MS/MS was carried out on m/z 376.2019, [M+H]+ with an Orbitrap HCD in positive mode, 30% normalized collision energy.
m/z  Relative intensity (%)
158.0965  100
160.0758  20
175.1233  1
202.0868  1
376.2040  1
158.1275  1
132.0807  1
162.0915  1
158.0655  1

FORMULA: C23H25N3O2
PRECURSOR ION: C23H26N3O2+
SMILES: COc1cccc2ccn(CCC(=O)NCCc3cn(C)c4ccccc34)c12
NAME: 3-(7-methoxy-1H-indol-1-yl)-N-[2-(1-methyl-1H-indol-3-yl)ethyl]propanamide
